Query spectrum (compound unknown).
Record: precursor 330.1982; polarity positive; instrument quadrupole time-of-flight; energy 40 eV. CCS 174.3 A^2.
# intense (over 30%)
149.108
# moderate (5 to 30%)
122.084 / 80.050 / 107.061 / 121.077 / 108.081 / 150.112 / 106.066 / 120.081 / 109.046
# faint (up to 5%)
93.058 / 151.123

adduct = [M+H]+
formula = C19H24FN3O
smiles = CCC(c1ccncc1)N(C)C(=O)NC(C)Cc1ccc(F)cc1
